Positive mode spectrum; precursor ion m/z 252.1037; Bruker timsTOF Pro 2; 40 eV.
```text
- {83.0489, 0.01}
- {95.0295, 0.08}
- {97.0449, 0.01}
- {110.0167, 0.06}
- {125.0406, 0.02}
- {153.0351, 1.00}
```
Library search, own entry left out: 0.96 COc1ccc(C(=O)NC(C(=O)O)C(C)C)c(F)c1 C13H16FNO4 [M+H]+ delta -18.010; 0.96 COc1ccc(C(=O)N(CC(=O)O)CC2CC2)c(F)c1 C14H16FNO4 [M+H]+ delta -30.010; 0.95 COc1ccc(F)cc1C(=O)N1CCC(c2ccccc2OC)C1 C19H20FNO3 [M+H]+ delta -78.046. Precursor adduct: [M+H-H2O]+. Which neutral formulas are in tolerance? C13H16FNO4 (+2.4 ppm), C9H15N7OS (+4.1 ppm), C13H19NO3S (-5.9 ppm), C7H17FN5O3P (+6.3 ppm), C16H15NO3 (+6.7 ppm); 19 CHNOPSFCl formulas within 10 ppm. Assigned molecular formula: C13H16FNO4. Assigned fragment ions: 153.0351 C8H6FO2+, 110.0167 C6H3FO+, 95.0295 C6H4F+. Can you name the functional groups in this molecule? carboxylic acid, amide, methoxy, benzene ring, aryl fluoride. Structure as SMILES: c1(C(=O)NC(C)C(C)C(=O)O)ccc(OC)cc1F.
